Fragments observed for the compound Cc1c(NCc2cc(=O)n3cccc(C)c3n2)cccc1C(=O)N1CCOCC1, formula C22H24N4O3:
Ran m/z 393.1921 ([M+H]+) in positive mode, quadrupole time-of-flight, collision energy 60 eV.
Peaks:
Mz: [146.0848, 145.0772, 174.0792, 173.0721, 119.0614, 106.0657, 92.0501, 134.0611, 170.0612, 105.0578, 142.0664, 93.0582, 144.0811, 131.0613, 198.0562, 219.1127, 118.0655, 235.1112, 172.0768, 104.0502]
y: [100.0, 61.5, 31.2, 27.3, 13.5, 10.5, 9.6, 7.9, 6.0, 5.4, 5.2, 4.9, 3.7, 3.4, 3.4, 3.2, 2.9, 2.5, 2.5, 2.5]
Ion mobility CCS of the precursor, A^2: 194.0
